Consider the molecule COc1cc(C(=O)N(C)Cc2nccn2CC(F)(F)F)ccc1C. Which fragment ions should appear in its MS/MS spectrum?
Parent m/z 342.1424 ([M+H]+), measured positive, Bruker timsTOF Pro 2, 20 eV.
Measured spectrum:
strong (>30%): 149.0604 [C9H9O2+] 342.1428 [C16H19F3N3O2+]
medium (5-30%): 163.0484 [C6H6F3N2+] 311.1002 [C15H14F3N2O2+]
Collision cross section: 178.6
